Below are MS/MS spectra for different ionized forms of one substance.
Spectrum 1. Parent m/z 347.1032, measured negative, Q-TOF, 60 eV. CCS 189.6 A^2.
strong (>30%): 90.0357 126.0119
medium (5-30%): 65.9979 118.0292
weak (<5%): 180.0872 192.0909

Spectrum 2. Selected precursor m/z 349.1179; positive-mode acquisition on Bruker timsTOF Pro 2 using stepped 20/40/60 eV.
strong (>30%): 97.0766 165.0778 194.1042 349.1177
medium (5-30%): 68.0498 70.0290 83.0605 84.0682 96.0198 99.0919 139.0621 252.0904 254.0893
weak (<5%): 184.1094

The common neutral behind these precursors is 348.1105 from 347.1032 as [M-H]-; 348.1106 from 349.1179 as [M+H]+.
formula: C15H17ClN6O2
fragments: from the [M+H]+ precursor, 194.1042 C8H12N5O+, 165.0778 C7H9N4O+, 139.0621 C5H7N4O+, 97.0766 C5H9N2+, 96.0198 C3H2N3O+
name: N-(2-chlorophenyl)-2-[4-(1H-1,2,3-triazole-4-carbonyl)piperazin-1-yl]acetamide
smiles: O=C(CN1CCN(C(=O)c2c[nH]nn2)CC1)Nc1ccccc1Cl
